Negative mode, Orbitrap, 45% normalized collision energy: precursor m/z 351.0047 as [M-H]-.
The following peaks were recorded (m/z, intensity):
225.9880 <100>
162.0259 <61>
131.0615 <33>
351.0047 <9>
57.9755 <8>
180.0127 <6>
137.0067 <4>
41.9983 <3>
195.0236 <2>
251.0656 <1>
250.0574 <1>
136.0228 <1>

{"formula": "C15H13ClN2O2S2", "smiles": "O=S1(=O)N=C(SCc2ccccc2Cl)Nc2cc(C)ccc21"}
